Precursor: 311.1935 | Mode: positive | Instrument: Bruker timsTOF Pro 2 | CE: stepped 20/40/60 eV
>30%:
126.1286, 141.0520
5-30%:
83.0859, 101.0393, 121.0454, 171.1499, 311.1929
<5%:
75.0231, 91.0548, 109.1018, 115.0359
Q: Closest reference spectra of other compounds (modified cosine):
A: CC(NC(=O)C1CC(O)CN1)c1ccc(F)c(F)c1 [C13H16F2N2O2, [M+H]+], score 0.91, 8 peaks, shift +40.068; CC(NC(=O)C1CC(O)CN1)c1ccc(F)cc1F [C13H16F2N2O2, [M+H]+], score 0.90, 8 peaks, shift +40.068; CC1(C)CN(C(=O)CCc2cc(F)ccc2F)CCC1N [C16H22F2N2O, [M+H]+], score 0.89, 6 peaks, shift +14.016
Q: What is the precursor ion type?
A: [M+H]+
Q: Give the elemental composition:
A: C17H24F2N2O
Q: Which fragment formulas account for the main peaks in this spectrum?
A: 171.1499 C9H19N2O+, 141.0520 C8H7F2+, 126.1286 C8H16N+
Q: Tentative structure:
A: CC(NC(=O)C(N)CC1CCCCC1)c1ccc(F)c(F)c1
